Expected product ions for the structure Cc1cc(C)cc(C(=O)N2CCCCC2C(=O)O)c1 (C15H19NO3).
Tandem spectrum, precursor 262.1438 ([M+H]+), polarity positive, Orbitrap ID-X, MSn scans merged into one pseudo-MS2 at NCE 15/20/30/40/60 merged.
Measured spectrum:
51.0229 352 C4H3+
53.0386 64 C4H5+
77.0385 355 C6H5+
79.0541 467 C6H7+
84.0806 99 C5H10N+
95.0491 476 C6H7O+
103.0541 734 C8H7+
105.0698 744 C8H9+
123.0804 352
133.0648 999 C9H9O+
216.1385 38 C14H18NO+
262.1438 173 C15H20NO3+
